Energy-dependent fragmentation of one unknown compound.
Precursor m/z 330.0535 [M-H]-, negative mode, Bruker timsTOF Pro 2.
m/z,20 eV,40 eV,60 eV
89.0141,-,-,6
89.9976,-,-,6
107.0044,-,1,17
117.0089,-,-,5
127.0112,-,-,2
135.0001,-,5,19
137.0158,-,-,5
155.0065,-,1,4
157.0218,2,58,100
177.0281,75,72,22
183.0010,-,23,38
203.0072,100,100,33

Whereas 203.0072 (C7H2F3N2O2-) is the most intense fragment under gentle conditions, 157.0218 (C6H3F2N2O-) prevails under harsh ones.
What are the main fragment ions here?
203.0072 C7H2F3N2O2-, 183.0010 C7HF2N2O2-, 177.0281 C6H4F3N2O-, 157.0218 C6H3F2N2O-
Which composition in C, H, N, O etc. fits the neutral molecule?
C13H12F3N3O2S
Any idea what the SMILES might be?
O=C(NCCc1ccsc1)Nc1cc(C(F)(F)F)c[nH]c1=O
Identify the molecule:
1-[2-oxo-5-(trifluoromethyl)-1,2-dihydropyridin-3-yl]-3-[2-(thiophen-3-yl)ethyl]urea
